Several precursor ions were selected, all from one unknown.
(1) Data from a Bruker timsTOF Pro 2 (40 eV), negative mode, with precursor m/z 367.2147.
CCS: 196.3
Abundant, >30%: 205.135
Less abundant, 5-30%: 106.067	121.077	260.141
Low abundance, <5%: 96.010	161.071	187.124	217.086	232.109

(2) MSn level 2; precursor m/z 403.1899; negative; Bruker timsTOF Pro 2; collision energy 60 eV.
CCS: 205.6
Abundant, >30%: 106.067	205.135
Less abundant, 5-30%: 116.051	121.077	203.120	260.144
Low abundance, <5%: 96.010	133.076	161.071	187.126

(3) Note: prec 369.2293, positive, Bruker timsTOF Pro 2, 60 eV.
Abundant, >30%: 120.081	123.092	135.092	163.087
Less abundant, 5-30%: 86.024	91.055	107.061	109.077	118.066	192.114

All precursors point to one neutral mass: 368.2220 from 367.2147 as [M-H]-; 368.2205 from 403.1899 as [M+Cl]-; 368.2220 from 369.2293 as [M+H]+.
1. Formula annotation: C21H28N4O2
2. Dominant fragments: from the [M-H]- precursor, 260.141 C14H18N3O2-; 205.135 C12H17N2O-; 187.124 C12H15N2-; 121.077 C7H9N2-; 106.067 C7H8N-
3. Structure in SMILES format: CCCN(CC(=O)Nc1ccccc1C)C(=O)Cn1cnc2c1CCCC2
